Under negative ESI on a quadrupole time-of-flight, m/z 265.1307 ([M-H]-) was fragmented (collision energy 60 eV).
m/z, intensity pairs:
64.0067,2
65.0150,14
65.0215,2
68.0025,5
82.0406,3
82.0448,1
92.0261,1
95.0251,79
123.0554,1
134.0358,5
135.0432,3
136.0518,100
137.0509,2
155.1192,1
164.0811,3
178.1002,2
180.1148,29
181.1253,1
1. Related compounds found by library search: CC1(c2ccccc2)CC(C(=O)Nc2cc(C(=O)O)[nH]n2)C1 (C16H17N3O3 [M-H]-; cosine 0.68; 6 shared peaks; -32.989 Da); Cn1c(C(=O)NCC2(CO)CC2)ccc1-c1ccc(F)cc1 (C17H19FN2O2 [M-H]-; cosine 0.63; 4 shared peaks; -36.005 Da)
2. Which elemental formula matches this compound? C12H18N4O3
3. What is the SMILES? CCC1C(C(=O)Nc2cc(C(=O)O)[nH]n2)CCN1C
